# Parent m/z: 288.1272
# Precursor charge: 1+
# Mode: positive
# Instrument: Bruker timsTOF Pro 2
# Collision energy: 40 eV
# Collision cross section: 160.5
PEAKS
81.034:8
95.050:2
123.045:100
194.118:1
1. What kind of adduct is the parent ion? [M+H]+
2. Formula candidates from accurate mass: C14H17N5S (-1.9 ppm), C13H21NO4S (+2.8 ppm), C8H22ClN5O2S (+5.7 ppm); 25 CHNOPSFCl formulas within 10 ppm
3. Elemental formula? C13H21NO4S
4. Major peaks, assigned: 123.045 C7H7O2+; 81.034 C5H5O+
5. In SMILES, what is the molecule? CCS(=O)(=O)CC(C)N(C)C(=O)c1cc(C)oc1C
